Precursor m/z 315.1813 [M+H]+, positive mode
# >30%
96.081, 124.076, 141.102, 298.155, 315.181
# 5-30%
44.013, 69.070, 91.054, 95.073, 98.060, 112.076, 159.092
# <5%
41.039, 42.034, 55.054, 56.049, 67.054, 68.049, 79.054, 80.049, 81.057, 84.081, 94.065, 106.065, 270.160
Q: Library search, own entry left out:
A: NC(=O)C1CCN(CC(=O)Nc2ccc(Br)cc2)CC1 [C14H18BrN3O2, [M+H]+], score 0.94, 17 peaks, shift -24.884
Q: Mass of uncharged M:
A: 314.1743
Q: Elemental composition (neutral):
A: C17H22N4O2
Q: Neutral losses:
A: H3N (ammonia) to 298.155
Q: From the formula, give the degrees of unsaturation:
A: 9
Q: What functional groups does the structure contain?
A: amide, tertiary amine, benzene ring, piperidine
Q: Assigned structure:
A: NC(=O)C1CCN(CC(=O)N2N=CCC2c2ccccc2)CC1
Q: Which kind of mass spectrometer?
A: Orbitrap ID-X, MSn scans merged into one pseudo-MS2
Q: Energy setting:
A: merged NCE 20/30/40/60
